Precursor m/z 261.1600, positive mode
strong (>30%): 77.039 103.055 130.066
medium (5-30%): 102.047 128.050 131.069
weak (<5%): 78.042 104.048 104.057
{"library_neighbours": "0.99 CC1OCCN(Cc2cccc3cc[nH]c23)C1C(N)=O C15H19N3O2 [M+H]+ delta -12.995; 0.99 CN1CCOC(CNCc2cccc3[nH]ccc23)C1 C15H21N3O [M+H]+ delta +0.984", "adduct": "[M+H]+", "formula": "C15H20N2O2", "groups": "amide; alcohol; benzene ring; indole", "smiles": "CC(C)C(O)C(=O)N(C)Cc1cccc2[nH]ccc12", "name": "(2S)-2-hydroxy-N-[(1H-indol-4-yl)methyl]-N,3-dimethylbutanamide", "instrument": "Bruker timsTOF Pro 2", "collision_energy": "60 eV", "ccs": "159.3"}
